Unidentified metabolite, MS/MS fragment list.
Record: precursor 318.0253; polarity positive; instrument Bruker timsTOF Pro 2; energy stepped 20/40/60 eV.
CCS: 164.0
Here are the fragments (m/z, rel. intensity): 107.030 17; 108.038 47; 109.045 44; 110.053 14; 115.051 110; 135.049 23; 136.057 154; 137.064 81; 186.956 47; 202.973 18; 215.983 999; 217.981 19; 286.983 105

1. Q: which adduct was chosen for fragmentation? [M+H]+
2. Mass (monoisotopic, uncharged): 317.0175
3. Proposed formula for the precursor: C11H14BrFN3O2+
4. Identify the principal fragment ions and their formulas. 286.983 C10H9BrFN2O2+, 215.983 C8H8BrFN+, 186.956 C7H5BrF+, 137.064 C8H8FN+, 136.057 C8H7FN+, 115.051 C4H7N2O2+, 109.045 C7H6F+, 108.038 C7H5F+
5. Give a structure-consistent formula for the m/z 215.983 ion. C8H8BrFN+
6. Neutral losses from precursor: CH5N (methylamine) to 286.983
7. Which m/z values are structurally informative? 109.045 = fluorobenzyl
8. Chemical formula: C11H13BrFN3O2
9. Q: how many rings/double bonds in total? 6
10. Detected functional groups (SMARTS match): amide, aniline nitrogen, urea, benzene ring, aryl fluoride, aryl bromide
11. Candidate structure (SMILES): c1(Br)cc(NCC(=O)NC(=O)NC)c(C)cc1F
